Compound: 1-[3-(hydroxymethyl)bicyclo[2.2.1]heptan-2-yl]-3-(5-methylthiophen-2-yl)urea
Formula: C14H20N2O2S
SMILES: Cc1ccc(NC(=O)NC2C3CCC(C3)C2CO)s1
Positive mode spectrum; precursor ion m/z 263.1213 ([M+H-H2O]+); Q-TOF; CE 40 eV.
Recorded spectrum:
above 30% of base peak: [79.0537 [C6H7+],109.0433,113.0011]
